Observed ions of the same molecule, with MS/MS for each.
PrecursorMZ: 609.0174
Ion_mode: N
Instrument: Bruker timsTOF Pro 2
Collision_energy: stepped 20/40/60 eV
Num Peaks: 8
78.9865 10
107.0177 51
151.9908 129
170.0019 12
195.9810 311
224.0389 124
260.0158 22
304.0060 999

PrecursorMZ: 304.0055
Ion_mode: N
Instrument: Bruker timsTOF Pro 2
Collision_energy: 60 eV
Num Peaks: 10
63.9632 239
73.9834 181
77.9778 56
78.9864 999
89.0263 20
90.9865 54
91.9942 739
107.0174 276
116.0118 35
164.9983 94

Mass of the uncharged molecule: 305.0123 from 609.0174 as [2M-H]-; 305.0128 from 304.0055 as [M-H]-.
{"formula": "C11H12ClNO5S", "fragments": "from the [2M-H]- precursor, 304.0060 C11H11ClNO5S-, 224.0389 C10H10NO3S-, 195.9810 C8H3ClNO3-, 151.9908 C7H3ClNO-, 107.0177 C3H7O2S-", "smiles": "CC(C(=O)Nc1cc(Cl)cc(C(=O)O)c1)S(C)(=O)=O"}
